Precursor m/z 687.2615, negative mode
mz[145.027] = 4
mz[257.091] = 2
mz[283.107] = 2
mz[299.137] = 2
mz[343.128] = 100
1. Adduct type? [2M-H]-
2. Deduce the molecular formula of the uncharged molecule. C16H19F3N2O3
3. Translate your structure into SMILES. OC(=O)CCCN1CCN(C(=O)c2ccc(C(F)(F)F)cc2)CC1
4. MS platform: Bruker timsTOF Pro 2
5. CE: 20/40/60 eV combined
6. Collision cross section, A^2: 262.0
